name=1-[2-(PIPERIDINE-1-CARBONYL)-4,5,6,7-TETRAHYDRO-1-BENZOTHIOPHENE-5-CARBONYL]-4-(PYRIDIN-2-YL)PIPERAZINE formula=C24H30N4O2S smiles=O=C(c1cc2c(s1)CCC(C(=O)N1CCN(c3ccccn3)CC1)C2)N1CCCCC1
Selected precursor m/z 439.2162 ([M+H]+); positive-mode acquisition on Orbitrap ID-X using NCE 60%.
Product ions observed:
- 137.042 | 100
- 121.076 | 68
- 164.118 | 39
- 163.021 | 28
- 248.111 | 25
- 162.103 | 19
- 135.026 | 17
- 69.070 | 15
- 84.081 | 13
- 112.076 | 12
- 354.128 | 12
- 191.016 | 7
- 161.095 | 5
- 220.116 | 5
- 190.098 | 4
- 165.037 | 3
